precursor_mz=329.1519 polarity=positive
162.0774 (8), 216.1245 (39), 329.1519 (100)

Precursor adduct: [M+H]+
Formula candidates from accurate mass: C16H17FN6O (-0.5 ppm), C13H23F3N2O2S (+4.2 ppm), C11H26ClN4O3P (+4.6 ppm); 27 CHNOPSFCl formulas within 5 ppm
Identify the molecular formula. C16H17FN6O
Which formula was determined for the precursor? C16H18FN6O+
Anyone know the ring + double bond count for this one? 11
Key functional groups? pyridine; pyrrolidine; aryl fluoride
2D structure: Cc1nnc2c(N3CCC(COc4ccc(F)cn4)C3)nccn12
Which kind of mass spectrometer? Orbitrap ID-X
Collision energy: NCE 20
